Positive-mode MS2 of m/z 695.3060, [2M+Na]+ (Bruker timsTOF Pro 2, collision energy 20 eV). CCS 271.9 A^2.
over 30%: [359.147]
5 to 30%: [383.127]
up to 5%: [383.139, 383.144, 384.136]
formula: C19H20N4O2
precursor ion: C38H40N8NaO4+
